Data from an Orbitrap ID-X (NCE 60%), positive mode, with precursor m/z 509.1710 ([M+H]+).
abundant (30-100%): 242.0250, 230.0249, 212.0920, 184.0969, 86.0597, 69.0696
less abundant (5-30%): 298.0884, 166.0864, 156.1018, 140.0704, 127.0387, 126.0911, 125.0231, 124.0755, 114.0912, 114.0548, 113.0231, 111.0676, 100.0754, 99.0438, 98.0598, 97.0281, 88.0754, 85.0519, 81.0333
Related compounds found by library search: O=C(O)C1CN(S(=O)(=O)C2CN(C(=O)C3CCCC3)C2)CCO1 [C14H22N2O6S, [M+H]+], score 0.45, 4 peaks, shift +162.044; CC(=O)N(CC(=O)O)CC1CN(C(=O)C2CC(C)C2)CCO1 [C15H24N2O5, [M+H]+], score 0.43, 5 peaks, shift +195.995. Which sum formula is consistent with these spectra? C25H27F3N2O4S. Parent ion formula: C25H28F3N2O4S+. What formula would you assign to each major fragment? 212.0920 C10H14NO4+, 184.0969 C9H14NO3+, 124.0755 C7H10NO+, 111.0676 C6H9NO+, 100.0754 C5H10NO+, 88.0754 C4H10NO+, 86.0597 C4H8NO+, 69.0696 C5H9+. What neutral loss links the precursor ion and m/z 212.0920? C15H14F3NS. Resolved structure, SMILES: O=c1cc(CN2CCOCC2)occ1OCCCCCSc1ccnc2cc(C(F)(F)F)ccc12.
